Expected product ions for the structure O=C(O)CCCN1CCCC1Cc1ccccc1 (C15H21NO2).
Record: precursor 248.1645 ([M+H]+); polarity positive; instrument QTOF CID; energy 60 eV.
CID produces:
pic 65.0391 / 0.029
pic 69.0342 / 0.025
pic 70.0658 / 0.058
pic 77.0396 / 0.025
pic 87.0446 / 0.040
pic 91.0546 / 1.000
pic 105.0704 / 0.041
pic 115.0545 / 0.305
pic 117.0700 / 0.064
pic 128.0624 / 0.055
pic 129.0698 / 0.067
CCS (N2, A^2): 152.3
